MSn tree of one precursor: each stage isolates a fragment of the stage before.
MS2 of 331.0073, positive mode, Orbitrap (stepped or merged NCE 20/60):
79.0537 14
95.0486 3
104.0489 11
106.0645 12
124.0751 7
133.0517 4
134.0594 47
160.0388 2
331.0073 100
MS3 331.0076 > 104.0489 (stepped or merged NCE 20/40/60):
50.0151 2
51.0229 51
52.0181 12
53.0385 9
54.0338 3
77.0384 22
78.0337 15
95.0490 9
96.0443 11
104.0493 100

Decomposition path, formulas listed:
C15H12BrN2O2+ -(C8H6BrNO2)-> C7H6N+
1. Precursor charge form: [M+H]+
2. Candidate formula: C15H11BrN2O2
3. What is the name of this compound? N-(3-bromophenyl)-5-methylfuro[3,2-b]pyridine-2-carboxamide
4. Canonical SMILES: Cc1ccc2oc(C(=O)Nc3cccc(Br)c3)cc2n1
